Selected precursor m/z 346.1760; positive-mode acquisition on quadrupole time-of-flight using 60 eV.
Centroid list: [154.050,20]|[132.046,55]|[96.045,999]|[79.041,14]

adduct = [M+H]+
formula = C18H23N3O4
smiles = c1ccc(C2CN(Cc3cn(C)c(=O)n(C)c3=O)CCO2)cc1OC
